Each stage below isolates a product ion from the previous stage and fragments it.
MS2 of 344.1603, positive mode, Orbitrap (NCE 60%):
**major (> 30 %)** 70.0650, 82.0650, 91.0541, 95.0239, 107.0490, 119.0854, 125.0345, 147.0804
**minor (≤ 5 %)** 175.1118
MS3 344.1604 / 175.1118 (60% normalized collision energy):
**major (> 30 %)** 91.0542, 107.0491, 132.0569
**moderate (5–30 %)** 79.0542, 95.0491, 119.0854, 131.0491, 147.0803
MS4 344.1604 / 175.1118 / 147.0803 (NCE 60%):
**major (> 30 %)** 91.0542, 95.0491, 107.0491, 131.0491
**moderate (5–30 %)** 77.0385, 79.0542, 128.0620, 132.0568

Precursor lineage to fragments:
C18H22N3O4+, minus C6H7N3O3 gives C12H15O+, minus C2H4 gives C10H11O+
ADDUCT: [M+H]+
FORMULA: C18H21N3O4
SMILES: CCOc1ccc(C2CCCN2C(=O)Cn2ccc(C(=O)O)n2)cc1
